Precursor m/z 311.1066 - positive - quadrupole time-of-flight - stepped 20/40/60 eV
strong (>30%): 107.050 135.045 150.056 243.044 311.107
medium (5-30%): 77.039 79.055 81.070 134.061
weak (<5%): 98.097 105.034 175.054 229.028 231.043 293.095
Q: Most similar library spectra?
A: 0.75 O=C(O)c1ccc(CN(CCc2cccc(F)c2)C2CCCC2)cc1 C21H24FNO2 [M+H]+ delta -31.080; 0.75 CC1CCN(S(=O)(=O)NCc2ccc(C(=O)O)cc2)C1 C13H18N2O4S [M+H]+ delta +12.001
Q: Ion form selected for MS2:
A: [M+H]+
Q: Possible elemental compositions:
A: C22H14O2 (-0.2 ppm), C14H18N2O4S (+1.9 ppm), C12H20F2N2OS2 (+2.6 ppm), C12H23O5PS (-3.4 ppm); 55 CHNOPSFCl formulas within 10 ppm
Q: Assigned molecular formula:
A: C14H18N2O4S
Q: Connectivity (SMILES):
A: O=C(O)c1ccc(CNS(=O)(=O)N2CC3CCC2C3)cc1
Q: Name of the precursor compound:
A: 4-[({2-azabicyclo[2.2.1]heptane-2-sulfonyl}amino)methyl]benzoic acid
